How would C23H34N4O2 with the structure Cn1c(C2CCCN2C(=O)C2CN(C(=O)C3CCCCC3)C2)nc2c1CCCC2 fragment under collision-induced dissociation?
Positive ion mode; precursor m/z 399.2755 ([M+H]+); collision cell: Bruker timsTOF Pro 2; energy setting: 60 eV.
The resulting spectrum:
Minor: 175.124 [C11H15N2+]; 173.108 [C11H13N2+]; 187.124 [C12H15N2+]; 110.097 [C7H12N+]; 163.088 [C9H11N2O+]; 83.086 [C6H11+]; 149.109 [C9H13N2+]; 146.085 [C9H10N2+]
Intermediate: 161.109 [C10H13N2+]; 203.119 [C12H15N2O+]; 137.109 [C8H13N2+]; 174.116 [C11H14N2+]; 176.131 [C11H16N2+]; 260.176 [C15H22N3O+]
Dominant: 189.140 [C12H17N2+]
Ion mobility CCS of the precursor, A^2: 194.3
